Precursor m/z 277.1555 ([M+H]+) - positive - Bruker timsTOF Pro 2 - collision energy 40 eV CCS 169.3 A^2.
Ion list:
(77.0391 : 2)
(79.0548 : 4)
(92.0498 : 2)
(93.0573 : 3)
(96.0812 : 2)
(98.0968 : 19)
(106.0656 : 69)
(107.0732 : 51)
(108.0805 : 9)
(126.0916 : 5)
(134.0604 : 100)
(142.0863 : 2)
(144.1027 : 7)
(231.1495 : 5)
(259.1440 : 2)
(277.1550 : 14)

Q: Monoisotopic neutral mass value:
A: 276.1474
Q: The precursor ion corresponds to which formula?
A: C15H21N2O3+
Q: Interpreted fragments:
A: 231.1495 C14H19N2O+, 144.1027 C7H14NO2+, 134.0604 C8H8NO+, 126.0916 C7H12NO+, 108.0805 C7H10N+, 107.0732 C7H9N+, 106.0656 C7H8N+, 98.0968 C6H12N+
Q: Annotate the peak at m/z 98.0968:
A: C6H12N+
Q: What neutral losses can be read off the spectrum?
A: CH2O2 (formic acid (or H2O + CO)) to 231.1495
Q: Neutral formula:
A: C15H20N2O3
Q: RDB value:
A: 7
Q: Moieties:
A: carboxylic acid; amide; pyridine; piperidine
Q: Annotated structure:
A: C(C(=O)N1CCC(C)(C(=O)O)CC1)c1cnccc1C
